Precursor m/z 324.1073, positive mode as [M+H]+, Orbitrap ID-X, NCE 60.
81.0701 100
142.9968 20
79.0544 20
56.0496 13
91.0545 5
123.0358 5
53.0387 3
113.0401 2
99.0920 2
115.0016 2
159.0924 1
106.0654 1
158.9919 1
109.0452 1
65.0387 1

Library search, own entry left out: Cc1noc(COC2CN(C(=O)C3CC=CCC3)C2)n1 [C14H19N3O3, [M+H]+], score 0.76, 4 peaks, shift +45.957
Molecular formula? C16H18FNO3S
Key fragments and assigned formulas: 142.9968 C6H4FOS+; 91.0545 C7H7+; 81.0701 C6H9+; 79.0544 C6H7+; 56.0496 C3H6N+
Proposed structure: C1C(S(=O)(=O)c2ccc(F)cc2)CN1C(=O)C1CC=CCC1
